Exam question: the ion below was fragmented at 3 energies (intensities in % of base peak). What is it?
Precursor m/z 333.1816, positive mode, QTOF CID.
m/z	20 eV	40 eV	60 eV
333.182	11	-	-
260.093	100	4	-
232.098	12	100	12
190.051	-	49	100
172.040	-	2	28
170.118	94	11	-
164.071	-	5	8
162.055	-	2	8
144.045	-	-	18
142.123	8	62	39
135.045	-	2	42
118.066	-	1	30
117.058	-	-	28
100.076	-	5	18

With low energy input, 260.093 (C14H14NO4+) is the prominent product ion; with high energy input, 190.051 (C10H8NO3+) is.
Fragmented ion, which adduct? [M+H]+
Which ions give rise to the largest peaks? 260.093 C14H14NO4+, 232.098 C13H14NO3+, 190.051 C10H8NO3+, 172.040 C10H6NO2+, 170.118 C9H16NO2+, 144.045 C9H6NO+, 142.123 C8H16NO+, 135.045 C8H7O2+
Composition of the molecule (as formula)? C18H24N2O4
Structure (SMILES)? CCN(CC)C(=O)CCCC(=O)N1Cc2ccc(C(=O)O)cc2C1
